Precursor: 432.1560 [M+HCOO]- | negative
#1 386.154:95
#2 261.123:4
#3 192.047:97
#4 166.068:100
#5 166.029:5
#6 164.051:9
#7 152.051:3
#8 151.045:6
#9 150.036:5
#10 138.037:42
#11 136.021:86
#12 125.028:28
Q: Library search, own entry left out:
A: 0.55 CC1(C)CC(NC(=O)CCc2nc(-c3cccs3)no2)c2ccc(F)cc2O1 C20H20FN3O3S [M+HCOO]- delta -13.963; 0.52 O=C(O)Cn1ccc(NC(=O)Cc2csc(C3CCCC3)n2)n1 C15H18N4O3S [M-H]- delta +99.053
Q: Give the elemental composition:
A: C20H22FN3O4
Q: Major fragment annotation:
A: 386.154 C20H21FN3O4-, 192.047 C10H7FNO2-, 166.068 C9H9FNO-, 138.037 C7H5FNO-, 136.021 C7H3FNO-
Q: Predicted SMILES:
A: O=C(CN1CCOc2cc(F)ccc21)NC1CCN(C(=O)c2ccco2)CC1
Q: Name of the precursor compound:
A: 2-(7-fluoro-3,4-dihydro-2H-1,4-benzoxazin-4-yl)-N-[1-(furan-2-carbonyl)piperidin-4-yl]acetamide
Q: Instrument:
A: Bruker timsTOF Pro 2
Q: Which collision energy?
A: 40 eV
Q: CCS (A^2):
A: 204.3
